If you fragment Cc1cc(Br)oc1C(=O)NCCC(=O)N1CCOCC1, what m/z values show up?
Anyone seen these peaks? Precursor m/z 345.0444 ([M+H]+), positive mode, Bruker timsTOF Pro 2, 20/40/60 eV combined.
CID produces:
#	m/e	rel. int.	Ion
1	88.0766	79	C4H10NO+
2	130.9496	109	C4H4Br+
3	142.0863	40	C7H12NO2+
4	185.0930	30	C8H13N2O3+
5	186.9395	999	C6H4BrO2+
6	203.9656	25	C6H7BrNO2+
7	215.9662	242	C7H7BrNO2+
8	257.9767	571	C9H9BrNO3+
9	345.0452	86	C13H18BrN2O4+
Ion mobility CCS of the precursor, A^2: 173.6
